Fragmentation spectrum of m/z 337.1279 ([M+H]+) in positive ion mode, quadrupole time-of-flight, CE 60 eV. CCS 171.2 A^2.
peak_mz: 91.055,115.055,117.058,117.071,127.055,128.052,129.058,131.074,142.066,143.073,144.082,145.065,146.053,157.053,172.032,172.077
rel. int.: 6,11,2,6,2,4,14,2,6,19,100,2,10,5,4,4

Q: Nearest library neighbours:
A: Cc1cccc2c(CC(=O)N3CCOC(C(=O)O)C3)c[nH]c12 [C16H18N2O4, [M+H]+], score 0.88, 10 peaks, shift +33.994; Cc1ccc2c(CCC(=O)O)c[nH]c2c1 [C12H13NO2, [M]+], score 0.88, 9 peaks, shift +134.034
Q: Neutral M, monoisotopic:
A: 336.1198
Q: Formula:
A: C16H15F3N4O
Q: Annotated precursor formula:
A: C16H16F3N4O+
Q: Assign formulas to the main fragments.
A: 172.077 C11H10NO+; 172.032 C6H4F2N3O+; 146.053 C5H6F2N3+
Q: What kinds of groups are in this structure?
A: amide, benzene ring, indole, pyrazole, trifluoromethyl
Q: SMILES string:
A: Cc1c(C(F)(F)F)n[nH]c1NC(=O)Cc1c[nH]c2cccc(C)c12
Q: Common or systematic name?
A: 2-(4-methyl-1H-indol-3-yl)-N-[4-methyl-3-(trifluoromethyl)-1H-pyrazol-5-yl]acetamide
